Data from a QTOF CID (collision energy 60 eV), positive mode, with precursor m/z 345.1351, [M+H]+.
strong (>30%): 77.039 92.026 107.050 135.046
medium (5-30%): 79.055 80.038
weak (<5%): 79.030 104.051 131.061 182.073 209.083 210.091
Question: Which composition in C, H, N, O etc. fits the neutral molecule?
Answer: C20H16N4O2
Question: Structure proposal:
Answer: COc1ccc(C(=O)Nc2c(-c3ccccc3)nc3ncccn23)cc1
